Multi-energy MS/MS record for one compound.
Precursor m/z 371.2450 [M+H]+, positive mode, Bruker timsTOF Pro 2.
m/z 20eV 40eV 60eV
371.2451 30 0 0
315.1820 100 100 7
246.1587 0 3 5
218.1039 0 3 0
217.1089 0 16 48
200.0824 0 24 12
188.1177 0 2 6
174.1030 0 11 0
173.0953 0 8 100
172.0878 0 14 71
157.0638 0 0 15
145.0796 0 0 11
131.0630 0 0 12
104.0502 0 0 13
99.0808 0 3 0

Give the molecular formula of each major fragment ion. 315.1820 C17H23N4O2+, 217.1089 C11H13N4O+, 200.0824 C11H10N3O+, 174.1030 C10H12N3+, 172.0878 C10H10N3+, 104.0502 C7H6N+. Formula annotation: C21H30N4O2. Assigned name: 1-tert-butyl-6-cyclopropyl-3-methyl-N-[1-(oxolan-2-yl)ethyl]-1H-pyrazolo[3,4-b]pyridine-4-carboxamide. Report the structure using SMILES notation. Cc1nn(C(C)(C)C)c2nc(C3CC3)cc(C(=O)NC(C)C3CCCO3)c12.
